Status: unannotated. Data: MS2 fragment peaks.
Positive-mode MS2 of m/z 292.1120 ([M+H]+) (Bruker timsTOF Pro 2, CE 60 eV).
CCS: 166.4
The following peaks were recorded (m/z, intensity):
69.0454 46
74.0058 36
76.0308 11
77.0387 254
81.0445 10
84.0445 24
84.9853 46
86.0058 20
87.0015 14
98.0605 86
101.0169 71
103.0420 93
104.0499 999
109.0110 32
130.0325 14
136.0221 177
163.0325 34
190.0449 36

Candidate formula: C14H17N3O2S
Structural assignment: COCC1CN(c2nc(-c3ccccc3)ns2)CCO1
